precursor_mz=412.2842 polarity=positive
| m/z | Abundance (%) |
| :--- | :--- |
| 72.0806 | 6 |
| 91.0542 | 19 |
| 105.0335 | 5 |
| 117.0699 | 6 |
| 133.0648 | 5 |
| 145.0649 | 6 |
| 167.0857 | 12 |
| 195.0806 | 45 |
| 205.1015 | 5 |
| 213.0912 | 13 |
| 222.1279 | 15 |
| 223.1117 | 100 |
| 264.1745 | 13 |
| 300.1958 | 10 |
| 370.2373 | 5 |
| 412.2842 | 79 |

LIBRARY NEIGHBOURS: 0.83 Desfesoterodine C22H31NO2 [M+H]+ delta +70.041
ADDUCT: [M+H]+
FORMULA: C26H37NO3
PRECURSOR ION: C26H38NO3+
FRAGMENTS: 264.1745 C19H22N+, 223.1117 C16H15O+, 213.0912 C14H13O2+, 195.0806 C14H11O+, 91.0542 C7H7+
CLASS: Benzenoids > Benzene and substituted derivatives > Diphenylmethanes
SMILES: CC(C)C(=O)Oc1ccc(CO)cc1C(CCN(C(C)C)C(C)C)c1ccccc1
NAME: Fesoterodine
INSTRUMENT: Orbitrap ID-X
COLLISION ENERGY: stepped or merged NCE 20/45/60
